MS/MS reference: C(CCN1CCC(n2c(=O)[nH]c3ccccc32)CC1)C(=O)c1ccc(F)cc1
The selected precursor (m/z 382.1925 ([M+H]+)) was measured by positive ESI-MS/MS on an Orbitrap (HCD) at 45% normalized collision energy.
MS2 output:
Big peaks (> 30 %): [123.024 [C7H4FO+],165.071 [C10H10FO+]]
